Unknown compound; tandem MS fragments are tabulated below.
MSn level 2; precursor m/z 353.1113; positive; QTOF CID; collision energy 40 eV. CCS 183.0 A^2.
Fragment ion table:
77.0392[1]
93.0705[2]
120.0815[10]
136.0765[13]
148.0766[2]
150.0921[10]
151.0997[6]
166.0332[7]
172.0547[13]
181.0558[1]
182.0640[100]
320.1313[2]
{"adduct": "[M+H]+", "formula": "C15H20N4O2S2", "smiles": "COc1c(C)cnc(CSc2nnc(N3CCOCC3)s2)c1C", "name": "4-(5-{[(4-methoxy-3,5-dimethylpyridin-2-yl)methyl]sulfanyl}-1,3,4-thiadiazol-2-yl)morpholine"}
